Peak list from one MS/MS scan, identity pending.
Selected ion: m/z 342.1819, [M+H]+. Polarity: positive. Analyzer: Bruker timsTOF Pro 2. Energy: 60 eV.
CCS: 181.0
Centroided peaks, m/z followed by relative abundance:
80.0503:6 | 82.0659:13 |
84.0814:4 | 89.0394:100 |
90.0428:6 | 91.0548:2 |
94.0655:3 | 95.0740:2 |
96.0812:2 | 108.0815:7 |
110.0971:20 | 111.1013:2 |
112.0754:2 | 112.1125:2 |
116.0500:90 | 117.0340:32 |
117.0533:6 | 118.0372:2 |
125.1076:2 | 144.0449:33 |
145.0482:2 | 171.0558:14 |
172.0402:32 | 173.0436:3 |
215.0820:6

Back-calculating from [M+H]+, 342.1819 - 1.0073 yields a neutral mass of 341.1746 Da.
Entry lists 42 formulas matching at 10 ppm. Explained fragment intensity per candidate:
C12H23N9OS 0.0 ppm, 90%
C19H23N3O3 +2.0 ppm, 96%
C13H24N7O2P +5.0 ppm, 85%
C12H20FN9O2 +6.5 ppm, 84%
Top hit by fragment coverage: C19H23N3O3 [+2.0 ppm, RDBE 10]
Explained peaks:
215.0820 C12H11N2O2+, loss of C7H13NO
172.0402 C10H6NO2+, loss of C9H18N2O
171.0558 C10H7N2O+, loss of C9H17NO2
144.0449 C9H6NO+, loss of C10H18N2O2
116.0500 C8H6N+, loss of C11H18N2O3
110.0971 C7H12N+, loss of C12H12N2O3
108.0815 C7H10N+, loss of C12H14N2O3
82.0659 C5H8N+, loss of C14H16N2O3
80.0503 C5H6N+, loss of C14H18N2O3
Here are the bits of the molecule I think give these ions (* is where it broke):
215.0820 *CCN(*)C(=O)c1ocnc1-c1ccccc1
172.0402 *C(=O)c1ocnc1-c1ccccc1
144.0449 *c1ocnc1-c1ccccc1
110.0971 *C1CCN(CC)CC1*
Hence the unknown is CCN1CCC2OCCN(C(=O)c3ocnc3-c3ccccc3)C2C1, corresponding to C19H23N3O3.
